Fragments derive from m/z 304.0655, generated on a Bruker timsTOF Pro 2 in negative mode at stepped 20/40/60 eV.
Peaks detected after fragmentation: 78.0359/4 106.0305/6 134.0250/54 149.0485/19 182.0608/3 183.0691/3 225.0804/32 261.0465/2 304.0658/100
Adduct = [M-H]-
Formula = C15H15NO4S
Smiles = CC(=O)Nc1ccc(Oc2ccc(S(C)(=O)=O)cc2)cc1
Name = N-[4-(4-methanesulfonylphenoxy)phenyl]acetamide
